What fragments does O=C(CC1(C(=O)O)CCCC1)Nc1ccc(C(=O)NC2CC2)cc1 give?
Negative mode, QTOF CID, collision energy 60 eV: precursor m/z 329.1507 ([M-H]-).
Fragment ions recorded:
m/e	Relative
91.042	0.04
92.050	1.00
107.050	0.03
109.065	0.02
117.046	0.06
119.038	0.03
120.046	0.04
145.041	0.03
147.056	0.10
175.087	0.04
201.116	0.02
